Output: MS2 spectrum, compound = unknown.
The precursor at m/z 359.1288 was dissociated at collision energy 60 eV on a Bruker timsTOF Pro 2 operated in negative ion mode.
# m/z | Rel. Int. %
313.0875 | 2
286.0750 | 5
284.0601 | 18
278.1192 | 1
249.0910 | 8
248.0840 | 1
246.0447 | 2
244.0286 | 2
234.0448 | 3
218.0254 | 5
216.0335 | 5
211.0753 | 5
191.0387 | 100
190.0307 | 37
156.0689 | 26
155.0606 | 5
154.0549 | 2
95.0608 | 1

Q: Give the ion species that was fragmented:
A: [M-H]-
Q: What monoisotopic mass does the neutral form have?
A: 360.1353
Q: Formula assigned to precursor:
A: C18H20ClN4O2-
Q: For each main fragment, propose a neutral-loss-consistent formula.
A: 286.0750 C15H13ClN3O-; 284.0601 C15H11ClN3O-; 216.0335 C11H7ClN3-; 191.0387 C10H8ClN2-; 156.0689 C10H8N2-; 155.0606 C10H7N2-
Q: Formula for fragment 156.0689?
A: C10H8N2-
Q: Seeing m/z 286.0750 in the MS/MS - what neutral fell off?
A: C3H7NO
Q: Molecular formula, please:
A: C18H21ClN4O2
Q: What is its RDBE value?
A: 10
Q: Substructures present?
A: amide; tertiary amine; benzene ring; morpholine; pyrrolidine; imidazole; aryl chloride
Q: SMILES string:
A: C1C2OCCN(C)C2CN1C(=O)c1nc(-c2cccc(Cl)c2)[nH]c1C
